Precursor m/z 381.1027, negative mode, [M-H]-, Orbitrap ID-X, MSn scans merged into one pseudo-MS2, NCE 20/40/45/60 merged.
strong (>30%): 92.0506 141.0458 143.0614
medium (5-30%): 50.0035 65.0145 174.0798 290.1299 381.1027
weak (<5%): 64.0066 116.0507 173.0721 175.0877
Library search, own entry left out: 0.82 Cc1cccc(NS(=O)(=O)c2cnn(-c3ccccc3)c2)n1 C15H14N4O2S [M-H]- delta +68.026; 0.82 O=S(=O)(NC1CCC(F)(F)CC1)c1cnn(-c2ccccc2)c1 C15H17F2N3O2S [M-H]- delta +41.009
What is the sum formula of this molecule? C19H18N4O3S
Main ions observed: 143.0614 C9H7N2-, 141.0458 C9H5N2-, 92.0506 C6H6N-
Best-matching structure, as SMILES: O=C1CCCc2cc(NS(=O)(=O)c3cnn(-c4ccccc4)c3)ccc2N1
